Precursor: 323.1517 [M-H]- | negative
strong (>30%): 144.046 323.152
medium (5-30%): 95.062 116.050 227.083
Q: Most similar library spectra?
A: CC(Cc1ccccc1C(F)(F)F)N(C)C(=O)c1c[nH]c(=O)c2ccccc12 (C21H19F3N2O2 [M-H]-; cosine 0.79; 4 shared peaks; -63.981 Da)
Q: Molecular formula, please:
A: C18H20N4O2
Q: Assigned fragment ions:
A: 227.083 C13H11N2O2-, 144.046 C9H6NO-, 116.050 C8H6N-, 95.062 C5H7N2-
Q: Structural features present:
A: amide, benzene ring, pyridine, pyrazole
Q: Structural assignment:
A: Cc1cc(C)n(CC(C)NC(=O)c2cc3ccccc3c(=O)[nH]2)n1
Q: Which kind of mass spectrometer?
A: Bruker timsTOF Pro 2
Q: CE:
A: stepped 20/40/60 eV
Q: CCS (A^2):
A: 185.7
